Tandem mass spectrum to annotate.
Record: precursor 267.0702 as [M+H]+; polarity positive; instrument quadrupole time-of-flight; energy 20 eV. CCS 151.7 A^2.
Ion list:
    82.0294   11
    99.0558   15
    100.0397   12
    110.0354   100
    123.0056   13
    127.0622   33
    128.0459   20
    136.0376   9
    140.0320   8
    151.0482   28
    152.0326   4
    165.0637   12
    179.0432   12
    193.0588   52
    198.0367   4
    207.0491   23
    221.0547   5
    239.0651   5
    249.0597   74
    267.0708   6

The [M+H]+ assignment implies a neutral mass of 267.0702 - 1.0073 = 266.0629 Da.
Mass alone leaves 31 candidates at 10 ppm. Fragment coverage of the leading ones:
C8H9F3N4O3 +0.9 ppm, 100%
C11H11FN4OS -3.1 ppm, 87%
C11H8F2N4O2 +5.2 ppm, 91%
C8H12F2N4O2S -7.4 ppm, 78%
C8H15ClN4O2S +9.4 ppm, 82%
With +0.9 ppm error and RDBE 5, C8H9F3N4O3 fits the fragments better than the alternatives.
Which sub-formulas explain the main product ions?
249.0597 C8H8F3N4O2+, loss of water (H2O)
207.0491 C6H6F3N4O+, loss of acetic acid (C2H4O2)
152.0326 C5H5F3NO+, loss of C3H5N3O2
140.0320 C4H5F3NO+, loss of C4H5N3O2
123.0056 C4H2F3O+, loss of C4H8N4O2
110.0354 C4H4N3O+, loss of C4H6F3NO2
100.0397 C4H6NO2+, loss of C4H4F3N3O
Annotated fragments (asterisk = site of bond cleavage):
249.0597 *C(=O)CC(NC(=O)c1cn(C)nn1)C(F)(F)F
207.0491 *C(NC(=O)c1cn(C)nn1)C(F)(F)F
123.0056 *C(=O)CC(*)C(F)(F)F
110.0354 *C(=O)c1cn(C)nn1
This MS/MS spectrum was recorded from Cn1cc(C(=O)NC(CC(=O)O)C(F)(F)F)nn1, which has the formula C8H9F3N4O3.
Positional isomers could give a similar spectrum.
